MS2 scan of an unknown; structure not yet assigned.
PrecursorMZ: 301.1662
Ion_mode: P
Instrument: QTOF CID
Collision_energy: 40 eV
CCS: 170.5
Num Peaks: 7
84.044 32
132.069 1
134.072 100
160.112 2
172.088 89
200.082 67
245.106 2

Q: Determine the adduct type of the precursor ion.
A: [M+H]+
Q: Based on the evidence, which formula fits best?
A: C16H20N4O2
Q: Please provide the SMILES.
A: O=C(Nc1nc2ccccc2n1C(C)(C)C)C1CCC(=O)N1
Q: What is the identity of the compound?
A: N-(1-tert-butyl-1H-1,3-benzodiazol-2-yl)-5-oxopyrrolidine-2-carboxamide
